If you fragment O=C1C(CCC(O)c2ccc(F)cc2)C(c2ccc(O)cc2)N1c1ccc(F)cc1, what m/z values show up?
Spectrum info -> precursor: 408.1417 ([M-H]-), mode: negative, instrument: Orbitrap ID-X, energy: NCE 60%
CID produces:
- 132.0573	999
- 119.0495	964
- 175.0755	251
- 93.0340	241
- 95.0296	212
- 271.1129	198
- 131.0495	177
- 137.0400	169
- 106.0418	151
- 145.0651	110
- 110.0406	107
- 163.0556	91
